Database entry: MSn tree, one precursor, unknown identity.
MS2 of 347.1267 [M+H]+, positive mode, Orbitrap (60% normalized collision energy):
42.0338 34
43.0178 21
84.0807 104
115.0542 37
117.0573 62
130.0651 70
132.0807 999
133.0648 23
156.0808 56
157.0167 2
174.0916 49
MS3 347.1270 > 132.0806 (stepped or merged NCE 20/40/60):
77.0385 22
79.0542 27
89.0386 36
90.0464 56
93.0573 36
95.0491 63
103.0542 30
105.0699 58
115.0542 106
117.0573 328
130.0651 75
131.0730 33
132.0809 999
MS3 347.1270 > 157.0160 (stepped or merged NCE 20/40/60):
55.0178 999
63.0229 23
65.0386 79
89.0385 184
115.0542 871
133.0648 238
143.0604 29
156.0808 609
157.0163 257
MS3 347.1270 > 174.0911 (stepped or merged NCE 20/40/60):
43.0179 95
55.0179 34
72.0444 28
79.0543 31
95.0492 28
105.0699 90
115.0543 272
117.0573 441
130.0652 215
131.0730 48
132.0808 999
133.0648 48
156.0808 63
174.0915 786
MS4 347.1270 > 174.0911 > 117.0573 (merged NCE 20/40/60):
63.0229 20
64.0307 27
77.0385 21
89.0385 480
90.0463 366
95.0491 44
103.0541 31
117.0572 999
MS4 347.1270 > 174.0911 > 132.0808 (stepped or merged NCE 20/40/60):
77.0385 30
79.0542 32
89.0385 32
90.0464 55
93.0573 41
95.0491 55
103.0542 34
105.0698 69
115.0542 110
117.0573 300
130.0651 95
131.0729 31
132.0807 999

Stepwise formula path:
C17H20ClN4O2+ -(C8H10ClN3O2)-> C9H10N+
C17H20ClN4O2+ -(C11H14N2O)-> C6H6ClN2O+
C17H20ClN4O2+ -(C6H8ClN3O)-> C11H12NO+ -(C3H5O)-> C8H7N+
C17H20ClN4O2+ -(C6H8ClN3O)-> C11H12NO+ -(C2H2O)-> C9H10N+
Question: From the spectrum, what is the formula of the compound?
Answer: C17H19ClN4O2
Question: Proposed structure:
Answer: CC(=O)N1CCC(NC(=O)CCn2cc(Cl)cn2)c2ccccc21
